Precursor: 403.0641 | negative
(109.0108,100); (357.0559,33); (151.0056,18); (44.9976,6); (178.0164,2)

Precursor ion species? [M+HCOO]-. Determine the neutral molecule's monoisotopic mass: 358.0655. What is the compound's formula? C17H15ClN4OS. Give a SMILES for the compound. n1(-c2ccc(Cl)c(C(=O)NCCSc3ccccc3)c2)cnnc1. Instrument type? Orbitrap ID-X. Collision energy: stepped or merged NCE 15/20/60.
